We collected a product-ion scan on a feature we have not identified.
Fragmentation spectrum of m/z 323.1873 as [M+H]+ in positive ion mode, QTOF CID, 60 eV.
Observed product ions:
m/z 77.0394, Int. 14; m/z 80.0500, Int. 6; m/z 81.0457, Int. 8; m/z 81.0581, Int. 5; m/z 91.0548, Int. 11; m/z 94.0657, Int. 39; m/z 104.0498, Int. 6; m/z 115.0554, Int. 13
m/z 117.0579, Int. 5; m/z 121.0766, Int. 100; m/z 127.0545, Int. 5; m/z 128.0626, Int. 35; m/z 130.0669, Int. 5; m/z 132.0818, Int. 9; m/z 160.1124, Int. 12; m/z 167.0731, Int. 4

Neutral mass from [M+H]+: 323.1873 - 1.0073 = 322.1800 Da.
Of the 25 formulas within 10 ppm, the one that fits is C19H22N4O (+2.1 ppm, RDBE 11).
Peak-by-peak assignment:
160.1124 C11H14N+, loss of C8H9N3O
132.0818 C9H10N+, loss of C10H13N3O
128.0626 C10H8+, loss of C9H15N4O
121.0766 C7H9N2+, loss of C12H14N2O
115.0554 C9H7+, loss of C10H16N4O
94.0657 C6H8N+, loss of C13H15N3O
81.0457 C4H5N2+, loss of C15H18N2O
80.0500 C5H6N+, loss of C14H17N3O
77.0394 C6H5+, loss of C13H18N4O; phenyl
Matched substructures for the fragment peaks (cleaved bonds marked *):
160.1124 *N1CCC=C(c2ccccc2)C1
121.0766 *C1CCCc2cn[nH]c21
81.0457 *Cc1cn[nH]c1*
80.0500 *C1=CCCN(*)C1
We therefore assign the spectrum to O=C(NC1CCCc2cn[nH]c21)N1CCC=C(c2ccccc2)C1, a compound of formula C19H22N4O.
